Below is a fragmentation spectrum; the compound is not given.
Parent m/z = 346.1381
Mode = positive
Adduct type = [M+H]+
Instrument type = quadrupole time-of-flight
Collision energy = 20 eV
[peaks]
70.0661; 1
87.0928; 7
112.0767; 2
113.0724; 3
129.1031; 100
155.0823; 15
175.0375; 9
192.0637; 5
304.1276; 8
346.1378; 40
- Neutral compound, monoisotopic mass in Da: 345.1300
- State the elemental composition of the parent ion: C15H19F3N3O3+
- Major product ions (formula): 304.1276 C13H17F3N3O2+, 192.0637 C8H9F3NO+, 175.0375 C8H6F3O+, 129.1031 C6H13N2O+, 113.0724 C5H9N2O+, 87.0928 C4H11N2+
- Looking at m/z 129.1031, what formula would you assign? C6H13N2O+
- Characteristic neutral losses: C2H2O (ketene) to 304.1276
- So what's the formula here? C15H18F3N3O3
- Double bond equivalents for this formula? 7
- Key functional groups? amide, urea, benzene ring, pyrrolidine, trifluoromethyl
- Enter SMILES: CC(=O)N1CCC(NC(=O)NCc2cccc(OC(F)(F)F)c2)C1
